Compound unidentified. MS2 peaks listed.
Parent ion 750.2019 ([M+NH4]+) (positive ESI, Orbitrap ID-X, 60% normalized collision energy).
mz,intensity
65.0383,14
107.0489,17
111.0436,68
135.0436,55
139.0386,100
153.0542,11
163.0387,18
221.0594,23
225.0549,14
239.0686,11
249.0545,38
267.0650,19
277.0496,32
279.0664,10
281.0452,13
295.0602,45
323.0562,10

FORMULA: C37H32O16
SMILES: COC(=O)C(Cc1ccc(O)c(O)c1)OC(=O)C1c2c(C=CC(=O)OC(Cc3ccc(O)c(O)c3)C(=O)O)ccc(O)c2OC1c1ccc(O)c(O)c1
NAME: 9''-Methyl salvianolate B
